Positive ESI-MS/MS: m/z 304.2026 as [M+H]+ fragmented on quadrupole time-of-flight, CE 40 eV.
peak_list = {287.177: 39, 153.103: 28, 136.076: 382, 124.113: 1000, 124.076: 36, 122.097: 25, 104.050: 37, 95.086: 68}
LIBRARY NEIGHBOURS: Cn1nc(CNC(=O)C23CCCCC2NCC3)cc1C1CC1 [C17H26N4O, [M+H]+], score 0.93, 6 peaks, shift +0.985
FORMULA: C17H25N3O2
FRAGMENTS: 287.177 C17H23N2O2+; 136.076 C8H10NO+; 124.113 C8H14N+; 124.076 C7H10NO+; 104.050 C7H6N+; 95.086 C7H11+
SMILES: COc1cc(CCNC(=O)C23CCCCC2NCC3)ccn1
NAME: rac-(3aR,7aS)-N-[2-(2-methoxypyridin-4-yl)ethyl]-octahydro-1H-indole-3a-carboxamide
